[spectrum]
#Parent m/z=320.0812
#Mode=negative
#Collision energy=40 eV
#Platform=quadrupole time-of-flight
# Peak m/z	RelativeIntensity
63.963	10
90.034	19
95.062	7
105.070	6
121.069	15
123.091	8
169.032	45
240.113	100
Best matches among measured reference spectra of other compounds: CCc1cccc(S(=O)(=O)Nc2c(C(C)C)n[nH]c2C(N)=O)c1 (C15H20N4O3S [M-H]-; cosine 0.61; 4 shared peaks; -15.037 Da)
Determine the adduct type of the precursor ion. [M-H]-
What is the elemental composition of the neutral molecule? C15H16ClN3O3
Product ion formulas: 240.113 C14H14N3O-; 123.091 C7H11N2-; 95.062 C5H7N2-; 90.034 C6H4N-
Structural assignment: C(C)n1nc(C)c(C(=O)Nc2cc(Cl)cc(C(=O)O)c2)c1C
